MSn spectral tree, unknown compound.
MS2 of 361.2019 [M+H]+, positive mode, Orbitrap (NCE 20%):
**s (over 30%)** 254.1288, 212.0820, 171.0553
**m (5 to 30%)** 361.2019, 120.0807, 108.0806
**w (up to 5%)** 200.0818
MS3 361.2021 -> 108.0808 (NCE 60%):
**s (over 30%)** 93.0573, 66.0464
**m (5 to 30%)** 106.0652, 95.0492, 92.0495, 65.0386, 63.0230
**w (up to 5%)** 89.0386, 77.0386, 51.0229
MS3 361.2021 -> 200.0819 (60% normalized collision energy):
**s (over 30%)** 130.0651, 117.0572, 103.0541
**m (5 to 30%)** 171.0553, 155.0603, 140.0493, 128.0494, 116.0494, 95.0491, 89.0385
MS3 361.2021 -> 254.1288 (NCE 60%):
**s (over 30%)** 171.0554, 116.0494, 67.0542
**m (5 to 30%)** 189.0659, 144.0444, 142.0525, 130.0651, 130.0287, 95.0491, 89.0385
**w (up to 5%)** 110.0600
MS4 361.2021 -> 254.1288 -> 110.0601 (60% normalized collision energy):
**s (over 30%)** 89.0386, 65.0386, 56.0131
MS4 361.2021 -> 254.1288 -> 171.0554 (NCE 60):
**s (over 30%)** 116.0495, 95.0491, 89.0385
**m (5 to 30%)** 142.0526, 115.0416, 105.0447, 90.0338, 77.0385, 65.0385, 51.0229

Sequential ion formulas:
C22H25N4O+ -(C15H15N3O)-> C7H10N+
C22H25N4O+ -(C11H15N)-> C11H10N3O+
C22H25N4O+ -(C7H9N)-> C15H16N3O+ -(C9H8N2)-> C6H8NO+
C22H25N4O+ -(C7H9N)-> C15H16N3O+ -(C5H9N)-> C10H7N2O+
formula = C22H24N4O
smiles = CN(c1ccccc1)C1CCN(C(=O)c2ccnn2-c2ccccc2)CC1
